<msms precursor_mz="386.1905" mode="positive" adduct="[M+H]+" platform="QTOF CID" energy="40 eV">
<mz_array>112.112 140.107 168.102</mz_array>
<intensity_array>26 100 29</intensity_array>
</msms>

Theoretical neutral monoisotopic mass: 385.1824. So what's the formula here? C21H27N3O2S. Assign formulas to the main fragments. 168.102 C9H14NO2+, 140.107 C8H14NO+, 112.112 C7H14N+. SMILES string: Cc1nc(-c2ccc(CCNC(=O)CN3CCCCCCC3=O)cc2)cs1.
